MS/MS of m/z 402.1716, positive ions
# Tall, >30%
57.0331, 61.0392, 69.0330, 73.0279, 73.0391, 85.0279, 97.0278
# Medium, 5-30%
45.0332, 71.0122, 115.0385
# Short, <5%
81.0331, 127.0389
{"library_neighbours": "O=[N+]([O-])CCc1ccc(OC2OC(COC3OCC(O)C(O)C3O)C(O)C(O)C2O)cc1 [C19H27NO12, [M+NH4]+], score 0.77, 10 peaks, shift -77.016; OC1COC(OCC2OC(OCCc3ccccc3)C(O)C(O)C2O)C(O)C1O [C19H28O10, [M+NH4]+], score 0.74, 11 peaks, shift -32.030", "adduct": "[M+NH4]+", "candidate_formulas": "C13H24N2O11 (-0.6 ppm), C15H27ClFN2O4P (-0.8 ppm), C13H23F2N4O5P (+0.9 ppm), C10H22ClFN10OS (+1.7 ppm); 62 CHNOPSFCl formulas within 5 ppm", "formula": "C13H24N2O11", "fragments": "73.0279 C3H5O2+; 61.0392 CH5N2O+; 57.0331 C3H5O+", "class": "Organic oxygen compounds > Organooxygen compounds", "np_class": "Alkaloids; Pseudoalkaloids", "smiles": "OC1C(O)COC(OCC2OC(OCN=[N+](C)[O-])C(O)C(O)C2O)C1O", "name": "Macrozamin", "instrument": "Orbitrap ID-X", "collision_energy": "60% (normalized)"}
